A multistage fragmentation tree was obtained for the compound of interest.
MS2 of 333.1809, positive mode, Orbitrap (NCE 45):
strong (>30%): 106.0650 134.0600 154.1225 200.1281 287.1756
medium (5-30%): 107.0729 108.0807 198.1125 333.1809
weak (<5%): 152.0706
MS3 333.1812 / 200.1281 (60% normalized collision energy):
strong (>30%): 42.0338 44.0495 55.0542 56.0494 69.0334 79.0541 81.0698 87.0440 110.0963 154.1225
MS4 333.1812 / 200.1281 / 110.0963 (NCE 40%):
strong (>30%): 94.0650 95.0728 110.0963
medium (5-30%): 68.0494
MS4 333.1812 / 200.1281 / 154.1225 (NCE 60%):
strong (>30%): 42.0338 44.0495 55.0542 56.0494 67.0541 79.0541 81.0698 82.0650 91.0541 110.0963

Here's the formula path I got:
C18H25N2O4+, minus C8H7NO gives C10H18NO3+, minus C3H6O3 gives C7H12N+
C18H25N2O4+, minus C8H7NO gives C10H18NO3+, minus CH2O2 gives C9H16NO+
adduct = [M+H]+
formula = C18H24N2O4
smiles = Cc1ccncc1CC(=O)N1CCC(C2CCC(C(=O)O)O2)CC1
